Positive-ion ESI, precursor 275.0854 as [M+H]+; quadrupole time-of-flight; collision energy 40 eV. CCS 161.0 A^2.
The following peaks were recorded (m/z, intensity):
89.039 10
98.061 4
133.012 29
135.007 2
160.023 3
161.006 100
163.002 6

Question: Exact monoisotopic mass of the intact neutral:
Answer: 274.0776
Question: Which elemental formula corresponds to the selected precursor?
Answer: C14H15N2O2S+
Question: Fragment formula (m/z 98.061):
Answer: C5H8NO+
Question: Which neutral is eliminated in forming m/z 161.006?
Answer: C5H10N2O
Question: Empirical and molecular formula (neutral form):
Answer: C14H14N2O2S
Question: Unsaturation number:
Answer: 9
Question: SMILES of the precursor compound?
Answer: C(=O)(NC1CCN(C)C1=O)c1cc2ccccc2s1
